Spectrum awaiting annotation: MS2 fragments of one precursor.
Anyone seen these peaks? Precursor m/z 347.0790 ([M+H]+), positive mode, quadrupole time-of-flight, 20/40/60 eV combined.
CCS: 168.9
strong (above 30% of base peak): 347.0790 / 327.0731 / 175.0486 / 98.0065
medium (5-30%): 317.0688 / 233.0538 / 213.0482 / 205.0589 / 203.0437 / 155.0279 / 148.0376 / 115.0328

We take [M+H]+, so the intact neutral weighs 347.0790 - 1.0073 = 346.0717 Da.
116 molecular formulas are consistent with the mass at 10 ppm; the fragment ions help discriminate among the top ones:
C14H17F2N2O2PS +0.2 ppm, 97%
C16H15FN4S2 -1.4 ppm, 92%
C13H13F3N4O2S +1.7 ppm, 100%
C11H18F3N2O3PS -3.1 ppm, 100%
Rather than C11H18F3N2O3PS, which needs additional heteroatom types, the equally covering C13H13F3N4O2S is selected (+1.7 ppm, RDBE 8).
How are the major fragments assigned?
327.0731 C13H13F2N4O2S+, loss of hydrogen fluoride (FH)
317.0688 C12H12F3N4OS+, loss of formaldehyde (CH2O)
205.0589 C8H8F3N2O+, loss of C5H6N2OS
203.0437 C8H6F3N2O+, loss of C5H8N2OS
175.0486 C7H6F3N2+, loss of C6H8N2O2S
Substructures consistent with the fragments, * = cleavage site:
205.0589 *Cn1nc(C(F)(F)F)c2c1CCOC2
203.0437 *Cn1nc(C(F)(F)F)c2c1CCOC2
Best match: O=C(Cn1nc(C(F)(F)F)c2c1CCOC2)NCc1nccs1 [C13H13F3N4O2S]
